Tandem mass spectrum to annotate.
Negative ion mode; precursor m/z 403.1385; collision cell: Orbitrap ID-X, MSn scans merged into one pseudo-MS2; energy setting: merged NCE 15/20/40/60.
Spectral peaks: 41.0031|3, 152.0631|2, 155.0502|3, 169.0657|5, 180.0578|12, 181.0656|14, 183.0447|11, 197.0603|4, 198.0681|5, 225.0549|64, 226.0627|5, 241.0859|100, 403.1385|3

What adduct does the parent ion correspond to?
[M-H]-
Predicted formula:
C21H24O8
Annotated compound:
Pinostilbenoside
Inferred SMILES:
c1cc(C=Cc2cc(O)cc(OC)c2)ccc1OC1OC(CO)C(O)C(O)C1O
Organisms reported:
Pinus sibirica, Pinus sylvestris
